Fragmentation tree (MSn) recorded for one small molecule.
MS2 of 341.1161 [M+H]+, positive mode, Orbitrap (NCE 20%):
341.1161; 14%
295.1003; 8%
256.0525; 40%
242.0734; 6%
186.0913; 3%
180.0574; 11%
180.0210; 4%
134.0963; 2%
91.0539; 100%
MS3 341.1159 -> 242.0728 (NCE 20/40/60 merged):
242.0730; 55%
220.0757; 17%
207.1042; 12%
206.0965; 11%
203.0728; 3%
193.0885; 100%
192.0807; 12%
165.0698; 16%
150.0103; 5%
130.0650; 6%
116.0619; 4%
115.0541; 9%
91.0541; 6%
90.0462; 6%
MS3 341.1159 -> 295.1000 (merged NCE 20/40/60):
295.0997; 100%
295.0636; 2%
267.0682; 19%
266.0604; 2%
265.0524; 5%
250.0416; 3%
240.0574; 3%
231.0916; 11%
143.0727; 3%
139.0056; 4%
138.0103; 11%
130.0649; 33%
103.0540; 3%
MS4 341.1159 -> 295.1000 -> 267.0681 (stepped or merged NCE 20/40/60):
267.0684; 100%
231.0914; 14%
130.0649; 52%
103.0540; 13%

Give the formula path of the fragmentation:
C18H18ClN4O+ -(H2N2O)-> C18H16ClN2+ -(C2H4)-> C16H12ClN2+
FORMULA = C18H17ClN4O
SMILES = CCN(Cc1ccccc1)C(=O)c1cn(-c2ccccc2Cl)nn1
